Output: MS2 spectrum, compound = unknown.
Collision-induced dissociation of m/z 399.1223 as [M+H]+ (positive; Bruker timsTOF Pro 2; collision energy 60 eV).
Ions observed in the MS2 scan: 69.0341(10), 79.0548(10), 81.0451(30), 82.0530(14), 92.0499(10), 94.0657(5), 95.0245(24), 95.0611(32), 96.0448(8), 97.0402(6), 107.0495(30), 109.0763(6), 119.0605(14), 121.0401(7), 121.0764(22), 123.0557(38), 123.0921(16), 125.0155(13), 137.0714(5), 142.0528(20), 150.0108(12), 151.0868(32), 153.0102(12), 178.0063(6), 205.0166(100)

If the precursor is [M+H]+, then M = 399.1223 - 1.0073 = 398.1150 Da.
Taking C20H19ClN4O3 from the 186 candidates at 10 ppm (+1.1 ppm error, RDBE 13).
Interpretation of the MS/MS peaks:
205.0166 C10H6ClN2O+, loss of C10H14N2O2
151.0868 C8H11N2O+, loss of C12H9ClN2O2
123.0557 C6H7N2O+, loss of C14H13ClN2O2
121.0764 C7H9N2+, loss of C13H11ClN2O3
95.0611 C5H7N2+, loss of C15H13ClN2O3
95.0245 C4H3N2O+, loss of C16H17ClN2O2
81.0451 C4H5N2+, loss of C16H15ClN2O3
We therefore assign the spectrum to CCn1nccc1C1OCCC1c1nc(-c2cc3cc(Cl)cc(C)c3o2)no1, a compound of formula C20H19ClN4O3.
